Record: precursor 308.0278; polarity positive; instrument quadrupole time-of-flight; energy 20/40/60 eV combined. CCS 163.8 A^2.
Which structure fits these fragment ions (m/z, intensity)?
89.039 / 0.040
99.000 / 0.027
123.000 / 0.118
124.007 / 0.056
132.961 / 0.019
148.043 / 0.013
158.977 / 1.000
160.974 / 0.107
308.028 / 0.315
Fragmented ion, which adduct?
[M+H]+
So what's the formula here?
C12H15Cl2NO2S
Proposed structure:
O=S1(=O)CCCN(Cc2cc(Cl)ccc2Cl)CC1
